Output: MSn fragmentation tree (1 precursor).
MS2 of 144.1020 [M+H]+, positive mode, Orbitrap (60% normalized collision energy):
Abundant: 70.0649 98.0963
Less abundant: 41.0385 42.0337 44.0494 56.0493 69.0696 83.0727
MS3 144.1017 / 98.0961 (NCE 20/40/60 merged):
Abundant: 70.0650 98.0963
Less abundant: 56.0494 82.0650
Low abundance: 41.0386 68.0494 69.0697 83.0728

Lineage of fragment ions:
C7H14NO2+, minus CH2O2 gives C6H12N+
{"formula": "C7H13NO2", "smiles": "CC1(C(=O)O)CCCNC1"}
